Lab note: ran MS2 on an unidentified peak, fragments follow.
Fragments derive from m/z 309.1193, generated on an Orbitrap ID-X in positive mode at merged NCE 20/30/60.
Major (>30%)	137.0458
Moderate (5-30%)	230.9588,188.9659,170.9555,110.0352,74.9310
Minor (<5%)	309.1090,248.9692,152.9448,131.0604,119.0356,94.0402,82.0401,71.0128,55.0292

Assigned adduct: [M+H]+. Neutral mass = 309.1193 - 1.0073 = 308.1120 Da.
formula_candidates=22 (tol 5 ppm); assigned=C13H16N4O5; error=-0.1 ppm; rdbe=8
Fragment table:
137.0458 C5H5N4O+, loss of C8H12O4
119.0356 C5H3N4+, loss of C8H14O5
For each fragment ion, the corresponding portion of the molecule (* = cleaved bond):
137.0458 *n1cnc2c(=O)nc[nH]c21
Thus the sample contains 2',3'-O-Isopropylideneinosine (C13H16N4O5), drawn as CC1(C)OC2C(CO)OC(n3cnc4c(=O)nc[nH]c43)C2O1.
